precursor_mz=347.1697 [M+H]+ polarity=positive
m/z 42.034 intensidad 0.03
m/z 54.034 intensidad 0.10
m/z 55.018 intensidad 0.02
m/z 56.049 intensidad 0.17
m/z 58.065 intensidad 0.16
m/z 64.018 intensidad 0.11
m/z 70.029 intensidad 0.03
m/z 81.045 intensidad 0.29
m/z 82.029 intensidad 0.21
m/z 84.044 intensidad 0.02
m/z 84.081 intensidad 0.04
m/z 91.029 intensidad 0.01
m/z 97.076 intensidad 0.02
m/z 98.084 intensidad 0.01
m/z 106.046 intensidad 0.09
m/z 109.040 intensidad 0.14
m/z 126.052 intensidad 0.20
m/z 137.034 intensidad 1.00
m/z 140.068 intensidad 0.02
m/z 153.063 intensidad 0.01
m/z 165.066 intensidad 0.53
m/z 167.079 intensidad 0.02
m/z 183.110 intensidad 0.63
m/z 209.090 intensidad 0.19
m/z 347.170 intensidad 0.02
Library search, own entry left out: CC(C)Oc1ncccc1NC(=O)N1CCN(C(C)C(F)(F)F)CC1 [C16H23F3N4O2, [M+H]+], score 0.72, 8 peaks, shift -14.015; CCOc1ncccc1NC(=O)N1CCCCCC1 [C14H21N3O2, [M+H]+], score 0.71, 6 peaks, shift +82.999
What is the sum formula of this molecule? C15H21F3N4O2
Parent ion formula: C15H22F3N4O2+
Translate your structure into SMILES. CCOc1ncccc1NC(=O)N1CCN(CC(F)(F)F)C(C)C1
Instrument: Orbitrap ID-X, MSn scans merged into one pseudo-MS2
CE: NCE 20/30/40/60 merged
